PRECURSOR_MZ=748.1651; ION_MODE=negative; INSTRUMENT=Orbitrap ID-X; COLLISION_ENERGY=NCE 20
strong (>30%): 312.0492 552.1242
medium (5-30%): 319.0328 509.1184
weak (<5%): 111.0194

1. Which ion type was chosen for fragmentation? [M+HCOO]-
2. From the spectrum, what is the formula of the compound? C25H34N7O13PS
3. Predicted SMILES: COC1C(OP(=O)(OCC2OC(n3cnc4c(N)ncnc43)CC2O)SCOC(=O)OC(C)C)C(CO)OC1n1ccc(=O)[nH]c1=O
4. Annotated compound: Inarigivir soproxil
